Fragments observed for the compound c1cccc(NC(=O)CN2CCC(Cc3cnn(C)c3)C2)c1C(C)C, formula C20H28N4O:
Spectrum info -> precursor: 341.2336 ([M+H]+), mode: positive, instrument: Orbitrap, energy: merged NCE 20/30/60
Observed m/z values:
82.065:5[C5H8N+] 94.065:7[C6H8N+] 95.060:52[C5H7N2+] 96.080:11[C6H10N+] 108.080:3[C7H10N+] 114.091:6[C6H12NO+] 124.076:4[C7H10NO+] 133.076:5[C8H9N2+] 135.091:50[C8H11N2+] 156.081:39[C11H10N+] 178.134:100[C10H16N3+] 296.176:18[C18H22N3O+] 341.233:45[C20H29N4O+]
